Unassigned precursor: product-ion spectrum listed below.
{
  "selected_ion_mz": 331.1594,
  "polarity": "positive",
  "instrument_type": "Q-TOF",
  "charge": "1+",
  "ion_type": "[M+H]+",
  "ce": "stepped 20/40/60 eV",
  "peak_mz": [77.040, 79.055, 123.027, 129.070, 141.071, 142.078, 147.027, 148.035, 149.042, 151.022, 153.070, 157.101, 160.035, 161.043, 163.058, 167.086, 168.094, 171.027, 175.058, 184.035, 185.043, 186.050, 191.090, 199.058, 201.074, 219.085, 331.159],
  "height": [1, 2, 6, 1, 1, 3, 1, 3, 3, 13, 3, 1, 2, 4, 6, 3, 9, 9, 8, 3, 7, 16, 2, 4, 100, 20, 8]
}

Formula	C17H22N4OS
Smiles	Cc1ccc(SC2CCCC2)c(C(=O)NCc2ncnn2C)c1
